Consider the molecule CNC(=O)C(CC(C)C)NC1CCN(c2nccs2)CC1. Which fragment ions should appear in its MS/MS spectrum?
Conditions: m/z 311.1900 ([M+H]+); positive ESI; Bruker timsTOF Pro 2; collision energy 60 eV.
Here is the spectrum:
113.017:100[C4H5N2S+] 139.033:23[C6H7N2S+] 86.006:16[C3H4NS+] 112.022:4[C5H6NS+] 111.001:4[C4H3N2S+] 167.064:3[C8H11N2S+] 99.014:3
Ion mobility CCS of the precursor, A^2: 169.3
